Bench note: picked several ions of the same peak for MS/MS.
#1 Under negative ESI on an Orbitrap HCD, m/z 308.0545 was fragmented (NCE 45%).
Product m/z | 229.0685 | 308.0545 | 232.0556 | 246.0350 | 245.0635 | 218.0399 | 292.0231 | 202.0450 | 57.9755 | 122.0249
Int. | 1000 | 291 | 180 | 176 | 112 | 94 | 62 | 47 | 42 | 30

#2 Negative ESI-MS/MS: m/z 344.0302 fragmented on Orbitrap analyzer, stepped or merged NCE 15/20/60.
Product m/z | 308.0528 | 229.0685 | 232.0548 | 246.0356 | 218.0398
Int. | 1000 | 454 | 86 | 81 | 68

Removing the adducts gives 309.0618 from 308.0545 as [M-H]-; 309.0608 from 344.0302 as [M+Cl]-.
Molecular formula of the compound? C13H15N3O2S2
Product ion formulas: from the [M+Cl]- precursor, 308.0528 C13H14N3O2S2-; 232.0548 C11H10N3OS-; 229.0685 C12H11N3S-; 218.0398 C10H8N3OS-
Output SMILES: CSc1ncc(C)c(Nc2ccc(S(C)(=O)=O)cc2)n1
